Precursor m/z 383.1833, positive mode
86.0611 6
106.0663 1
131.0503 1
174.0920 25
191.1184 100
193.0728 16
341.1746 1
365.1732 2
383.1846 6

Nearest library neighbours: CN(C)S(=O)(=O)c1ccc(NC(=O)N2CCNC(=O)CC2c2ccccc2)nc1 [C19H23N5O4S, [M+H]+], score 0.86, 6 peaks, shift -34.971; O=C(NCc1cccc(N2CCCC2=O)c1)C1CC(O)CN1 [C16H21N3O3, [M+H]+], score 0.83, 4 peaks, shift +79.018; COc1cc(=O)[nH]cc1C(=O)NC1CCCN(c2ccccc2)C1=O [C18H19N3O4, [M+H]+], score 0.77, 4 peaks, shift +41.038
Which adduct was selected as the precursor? [M+H]+
Mass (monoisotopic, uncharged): 382.1753
What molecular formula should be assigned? C19H22N6O3
Formula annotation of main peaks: 193.0728 C8H9N4O2+; 191.1184 C11H15N2O+; 174.0920 C11H12NO+; 86.0611 C4H8NO+
Which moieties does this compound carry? lactam, tertiary amine, benzene ring, imidazole, pyrimidine
Which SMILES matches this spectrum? Cn1c(=O)c2nc(CN3CCNC(=O)CC3c3ccccc3)[nH]c2n(C)c1=O
Can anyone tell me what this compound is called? 1,3-dimethyl-8-[(5-oxo-7-phenyl-1,4-diazepan-1-yl)methyl]-2,3,6,9-tetrahydro-1H-purine-2,6-dione
Instrument: Bruker timsTOF Pro 2
CE: 20 eV
CCS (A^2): 184.8
